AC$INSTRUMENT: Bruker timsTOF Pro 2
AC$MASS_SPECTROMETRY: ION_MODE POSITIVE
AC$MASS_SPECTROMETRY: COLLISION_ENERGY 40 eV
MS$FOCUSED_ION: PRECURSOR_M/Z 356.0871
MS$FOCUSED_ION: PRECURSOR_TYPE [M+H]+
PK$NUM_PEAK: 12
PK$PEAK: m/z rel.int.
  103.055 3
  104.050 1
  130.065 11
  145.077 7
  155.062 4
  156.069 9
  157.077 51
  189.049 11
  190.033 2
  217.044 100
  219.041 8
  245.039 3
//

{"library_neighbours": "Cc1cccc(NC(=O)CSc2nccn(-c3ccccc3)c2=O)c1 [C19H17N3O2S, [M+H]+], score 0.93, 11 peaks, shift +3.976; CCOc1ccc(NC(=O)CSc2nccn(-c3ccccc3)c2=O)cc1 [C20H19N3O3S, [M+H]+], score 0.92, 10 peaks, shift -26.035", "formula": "C18H14FN3O2S", "smiles": "O=C(CSc1nccn(-c2ccccc2)c1=O)Nc1ccccc1F", "name": "N-(2-fluorophenyl)-2-[(3-oxo-4-phenyl-3,4-dihydropyrazin-2-yl)sulfanyl]acetamide"}
